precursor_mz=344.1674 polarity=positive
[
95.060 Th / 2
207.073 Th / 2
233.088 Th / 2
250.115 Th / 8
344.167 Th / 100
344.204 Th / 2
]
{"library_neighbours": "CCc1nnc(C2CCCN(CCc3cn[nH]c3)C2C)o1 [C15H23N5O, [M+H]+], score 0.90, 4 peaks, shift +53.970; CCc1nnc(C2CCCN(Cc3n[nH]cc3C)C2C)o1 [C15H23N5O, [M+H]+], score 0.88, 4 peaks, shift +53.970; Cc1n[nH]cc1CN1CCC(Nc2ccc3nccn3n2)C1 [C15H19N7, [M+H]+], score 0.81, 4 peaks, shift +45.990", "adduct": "[M+H]+", "formula": "C18H19F2N5", "fragments": "250.115 C13H14F2N3+", "smiles": "Cc1cn[nH]c1CNC1CCc2nc(-c3ccc(F)cc3F)cn2C1", "instrument": "Orbitrap ID-X", "collision_energy": "NCE 20"}
